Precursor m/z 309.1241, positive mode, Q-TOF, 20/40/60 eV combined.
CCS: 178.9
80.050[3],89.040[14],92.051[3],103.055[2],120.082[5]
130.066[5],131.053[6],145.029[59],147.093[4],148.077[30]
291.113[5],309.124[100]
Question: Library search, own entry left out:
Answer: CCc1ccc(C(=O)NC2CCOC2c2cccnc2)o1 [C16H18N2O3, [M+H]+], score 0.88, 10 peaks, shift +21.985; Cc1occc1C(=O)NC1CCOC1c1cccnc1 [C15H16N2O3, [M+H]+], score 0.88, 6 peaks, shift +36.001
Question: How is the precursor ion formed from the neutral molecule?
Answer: [M+H]+
Question: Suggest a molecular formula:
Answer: C18H16N2O3
Question: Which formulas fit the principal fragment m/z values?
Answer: 291.113 C18H15N2O2+; 148.077 C9H10NO+; 147.093 C9H11N2+; 145.029 C9H5O2+; 130.066 C9H8N+; 120.082 C8H10N+; 92.051 C6H6N+; 89.040 C7H5+
Question: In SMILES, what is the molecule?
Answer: O=C(NC1CCOC1c1cccnc1)c1cc2ccccc2o1
